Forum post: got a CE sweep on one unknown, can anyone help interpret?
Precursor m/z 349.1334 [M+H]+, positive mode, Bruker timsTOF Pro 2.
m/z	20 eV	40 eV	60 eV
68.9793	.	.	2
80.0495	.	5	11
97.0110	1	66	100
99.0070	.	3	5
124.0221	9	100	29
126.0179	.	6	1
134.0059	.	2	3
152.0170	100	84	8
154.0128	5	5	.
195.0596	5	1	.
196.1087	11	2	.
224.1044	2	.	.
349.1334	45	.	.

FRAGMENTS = 196.1087 C9H14N3O2+, 152.0170 C7H6NOS+, 124.0221 C6H6NS+, 80.0495 C5H6N+
FORMULA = C16H20N4O3S
NAME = 4-(4-cyclopropyl-1,3-thiazole-5-carbonyl)-2-[5-(propan-2-yl)-1,3,4-oxadiazol-2-yl]morpholine
SMILES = CC(C)c1nnc(C2CN(C(=O)c3scnc3C3CC3)CCO2)o1
